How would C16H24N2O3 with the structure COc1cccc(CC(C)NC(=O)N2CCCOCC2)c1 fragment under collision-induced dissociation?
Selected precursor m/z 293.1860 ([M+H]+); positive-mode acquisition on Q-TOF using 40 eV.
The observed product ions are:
major, >30%: 102.092 [C5H12NO+]; 121.066 [C8H9O+]
moderate, 5-30%: 70.030 [C3H4NO+]; 74.061 [C3H8NO+]; 84.045 [C4H6NO+]; 84.082 [C5H10N+]; 91.055 [C7H7+]; 128.071 [C6H10NO2+]
